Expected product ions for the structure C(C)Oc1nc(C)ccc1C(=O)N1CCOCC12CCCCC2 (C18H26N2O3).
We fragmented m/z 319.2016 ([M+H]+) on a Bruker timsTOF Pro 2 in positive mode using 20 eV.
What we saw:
# S > 30 %
319.2023 [C18H27N2O3+]; 207.1132 [C11H15N2O2+]; 179.0821 [C9H11N2O2+]; 164.0709 [C9H10NO2+]
# M 5–30 %
225.1238 [C11H17N2O3+]; 197.0927; 154.0503; 136.0398 [C7H6NO2+]
# W ≤ 5 %
273.1609 [C16H21N2O2+]; 182.0818; 95.0859 [C7H11+]
CCS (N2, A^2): 179.0
